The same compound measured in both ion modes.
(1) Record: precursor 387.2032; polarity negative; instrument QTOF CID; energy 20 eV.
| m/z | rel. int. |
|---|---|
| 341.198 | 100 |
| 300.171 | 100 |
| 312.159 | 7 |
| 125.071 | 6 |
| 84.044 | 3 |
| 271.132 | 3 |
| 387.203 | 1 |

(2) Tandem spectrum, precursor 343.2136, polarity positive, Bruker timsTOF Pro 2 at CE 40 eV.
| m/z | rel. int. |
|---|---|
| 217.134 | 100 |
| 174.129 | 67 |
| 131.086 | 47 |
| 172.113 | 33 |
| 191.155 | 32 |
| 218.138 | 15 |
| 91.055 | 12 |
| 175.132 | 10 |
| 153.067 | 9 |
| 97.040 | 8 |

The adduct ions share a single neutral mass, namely 342.2050 from 387.2032 as [M+HCOO]-; 342.2063 from 343.2136 as [M+H]+.
FORMULA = C19H26N4O2
FRAGMENTS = from the [M+H]+ precursor, 217.134 C13H17N2O+, 191.155 C12H19N2+, 174.129 C12H16N+, 172.113 C12H14N+, 131.086 C10H11+
SMILES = CCc1onc(C)c1NC(=O)NCC1CN(C)CC1c1ccccc1
NAME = rac-3-(5-ethyl-3-methyl-1,2-oxazol-4-yl)-1-{[(3R,4R)-1-methyl-4-phenylpyrrolidin-3-yl]methyl}urea
